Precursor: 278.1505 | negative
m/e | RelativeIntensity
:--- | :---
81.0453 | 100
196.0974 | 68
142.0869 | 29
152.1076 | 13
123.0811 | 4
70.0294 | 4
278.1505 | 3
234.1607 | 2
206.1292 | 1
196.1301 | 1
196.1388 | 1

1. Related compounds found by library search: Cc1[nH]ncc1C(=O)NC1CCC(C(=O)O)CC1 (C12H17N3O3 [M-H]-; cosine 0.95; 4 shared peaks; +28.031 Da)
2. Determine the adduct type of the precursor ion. [M-H]-
3. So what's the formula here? C14H21N3O3
4. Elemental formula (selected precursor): C14H20N3O3-
5. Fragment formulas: 196.0974 C10H14NO3-, 152.1076 C9H14NO-, 142.0869 C7H12NO2-, 123.0811 C8H11O-, 81.0453 C4H5N2-
6. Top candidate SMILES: Cc1cnn(CCC(=O)N2CCC(CC(=O)O)CC2)c1
7. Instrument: Orbitrap ID-X
8. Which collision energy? NCE 30
